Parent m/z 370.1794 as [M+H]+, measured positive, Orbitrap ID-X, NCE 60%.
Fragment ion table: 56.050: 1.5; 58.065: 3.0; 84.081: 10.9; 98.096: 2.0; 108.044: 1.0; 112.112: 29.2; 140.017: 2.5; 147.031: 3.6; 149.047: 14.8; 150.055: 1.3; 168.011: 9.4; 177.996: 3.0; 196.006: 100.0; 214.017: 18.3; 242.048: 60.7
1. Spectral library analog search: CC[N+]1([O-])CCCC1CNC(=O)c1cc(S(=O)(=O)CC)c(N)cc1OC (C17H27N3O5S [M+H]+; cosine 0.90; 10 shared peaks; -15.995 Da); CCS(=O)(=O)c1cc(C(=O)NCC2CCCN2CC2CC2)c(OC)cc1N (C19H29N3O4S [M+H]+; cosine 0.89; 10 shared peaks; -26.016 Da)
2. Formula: C17H27N3O4S
3. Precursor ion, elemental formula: C17H28N3O4S+
4. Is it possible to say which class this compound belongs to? Benzene and substituted derivatives / Benzoic acids and derivatives
5. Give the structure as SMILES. CCN1CCCC1CNC(=O)c1cc(S(=O)(=O)CC)c(N)cc1OC
6. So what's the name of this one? amisulpride
